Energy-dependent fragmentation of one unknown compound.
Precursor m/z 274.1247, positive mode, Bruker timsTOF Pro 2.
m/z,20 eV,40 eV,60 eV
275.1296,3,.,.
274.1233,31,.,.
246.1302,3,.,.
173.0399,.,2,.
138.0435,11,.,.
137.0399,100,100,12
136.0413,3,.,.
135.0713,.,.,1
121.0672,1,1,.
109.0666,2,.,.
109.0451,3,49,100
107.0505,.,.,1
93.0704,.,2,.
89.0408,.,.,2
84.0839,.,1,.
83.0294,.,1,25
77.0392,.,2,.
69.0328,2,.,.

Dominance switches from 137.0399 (C8H6FO+) to 109.0451 (C7H6F+) across the collision energy range.
- Which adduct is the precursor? [M+H-H2O]+
- Product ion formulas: 137.0399 C8H6FO+; 109.0451 C7H6F+
- Suggest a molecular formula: C16H18FNO3
- Report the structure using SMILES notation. Cc1cc(F)ccc1C(=O)N1CCC2(CC1)CC2C(=O)O
